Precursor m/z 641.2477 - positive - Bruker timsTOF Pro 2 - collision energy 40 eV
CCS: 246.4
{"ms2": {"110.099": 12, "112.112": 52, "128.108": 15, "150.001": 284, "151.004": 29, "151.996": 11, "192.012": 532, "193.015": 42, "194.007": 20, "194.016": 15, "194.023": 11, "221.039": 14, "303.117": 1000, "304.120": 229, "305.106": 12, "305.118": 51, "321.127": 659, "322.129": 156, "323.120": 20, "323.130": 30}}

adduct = [2M+H]+
neutral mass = 320.1195
formula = C16H20N2O3S
fragments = 192.012 C9H6NO2S+, 150.001 C7H4NOS+, 112.112 C7H14N+
rdbe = 8
groups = amide, alcohol, pyrrolidine, thiophene
smiles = OC(C)(C)C1CCN(C(=O)c2c(-c3cccs3)noc2C)C1
